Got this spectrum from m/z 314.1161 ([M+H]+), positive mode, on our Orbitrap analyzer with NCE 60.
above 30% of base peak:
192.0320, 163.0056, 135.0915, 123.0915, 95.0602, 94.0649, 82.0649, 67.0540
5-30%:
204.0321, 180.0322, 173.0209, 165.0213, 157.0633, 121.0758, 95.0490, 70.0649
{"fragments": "192.0320 C9H7ClN3+, 135.0915 C8H11N2+, 123.0915 C7H11N2+, 95.0602 C5H7N2+, 94.0649 C6H8N+", "formula": "C16H16ClN5", "groups": "aniline nitrogen; benzene ring; imidazole; pyrimidine; aryl chloride", "smiles": "C1(Cn2ccnc2C)CN(c2ncnc3ccc(Cl)cc23)C1", "name": "6-chloro-4-{3-[(2-methyl-1H-imidazol-1-yl)methyl]azetidin-1-yl}quinazoline"}
